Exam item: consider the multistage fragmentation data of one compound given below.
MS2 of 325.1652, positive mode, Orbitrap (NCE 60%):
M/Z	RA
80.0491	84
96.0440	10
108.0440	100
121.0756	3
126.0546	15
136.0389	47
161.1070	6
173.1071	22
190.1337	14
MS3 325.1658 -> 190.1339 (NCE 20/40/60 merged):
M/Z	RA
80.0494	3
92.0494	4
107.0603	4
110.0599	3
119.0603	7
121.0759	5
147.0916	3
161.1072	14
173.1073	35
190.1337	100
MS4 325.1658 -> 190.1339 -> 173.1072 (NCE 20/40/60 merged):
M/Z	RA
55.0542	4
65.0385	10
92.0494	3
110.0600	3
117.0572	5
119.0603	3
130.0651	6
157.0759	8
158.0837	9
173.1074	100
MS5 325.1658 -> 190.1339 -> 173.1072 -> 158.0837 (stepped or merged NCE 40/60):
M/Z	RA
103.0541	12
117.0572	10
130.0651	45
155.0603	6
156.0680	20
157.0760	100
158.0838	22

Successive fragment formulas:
C18H21N4O2+ -(C7H5NO2)-> C11H16N3+ -(H3N)-> C11H13N2+ -(CH3)-> C10H10N2+
adduct	[M+H]+
formula	C18H20N4O2
smiles	c1(=O)ccccn1CC(=O)N1Cc2ncccc2N2CCCC2C1
